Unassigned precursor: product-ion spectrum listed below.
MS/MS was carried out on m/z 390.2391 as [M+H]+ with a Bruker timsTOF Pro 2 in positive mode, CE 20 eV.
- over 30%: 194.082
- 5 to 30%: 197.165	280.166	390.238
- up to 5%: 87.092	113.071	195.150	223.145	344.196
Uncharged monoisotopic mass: 389.2315. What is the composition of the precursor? C21H32N3O4+. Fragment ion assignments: 280.166 C14H22N3O3+, 223.145 C12H19N2O2+, 197.165 C11H21N2O+, 194.082 C10H12NO3+, 113.071 C5H9N2O+, 87.092 C4H11N2+. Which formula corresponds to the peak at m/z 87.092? C4H11N2+. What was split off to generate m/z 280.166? C7H10O. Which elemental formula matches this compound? C21H31N3O4. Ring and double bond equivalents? 8. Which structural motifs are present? ester, amide, piperazine. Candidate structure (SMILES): CCOC(=O)c1c(C)[nH]c(C(=O)N2CCN(C(=O)CC3CCCC3)CC2)c1C. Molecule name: ethyl 5-[4-(2-cyclopentylacetyl)piperazine-1-carbonyl]-2,4-dimethyl-1H-pyrrole-3-carboxylate.
